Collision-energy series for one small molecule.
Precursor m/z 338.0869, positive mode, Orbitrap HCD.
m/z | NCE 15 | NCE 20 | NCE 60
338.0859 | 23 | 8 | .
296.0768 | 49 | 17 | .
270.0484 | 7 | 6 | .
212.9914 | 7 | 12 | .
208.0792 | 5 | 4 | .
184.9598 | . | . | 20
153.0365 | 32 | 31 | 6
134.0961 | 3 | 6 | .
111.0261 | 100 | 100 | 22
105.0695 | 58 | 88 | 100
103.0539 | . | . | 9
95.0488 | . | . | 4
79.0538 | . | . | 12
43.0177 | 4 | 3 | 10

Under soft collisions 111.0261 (C6H7S+) leads; under hard collisions 105.0695 (C8H9+) leads.
Adduct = [M+H]+
Fragments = 296.0768 C14H18NO2S2+, 212.9914 C8H7NO2S2+, 153.0365 C8H9OS+, 111.0261 C6H7S+, 105.0695 C8H9+, 79.0538 C6H7+, 43.0177 C2H3O+
Formula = C16H19NO3S2
Smiles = CC(=O)c1ccc(CCNS(=O)(=O)CCc2ccccc2)s1
